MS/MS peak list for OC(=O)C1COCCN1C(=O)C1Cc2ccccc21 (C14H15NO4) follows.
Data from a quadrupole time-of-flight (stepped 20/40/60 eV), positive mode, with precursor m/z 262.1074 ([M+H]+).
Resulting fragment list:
strong (>30%): 234.113 [C13H16NO3+] 103.055 [C8H7+]
medium (5-30%): 216.103 [C13H14NO2+] 132.066 [C5H10NO3+] 131.050 [C9H7O+] 112.113 86.061 [C4H8NO+] 77.039 [C6H5+]
CCS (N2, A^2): 156.6
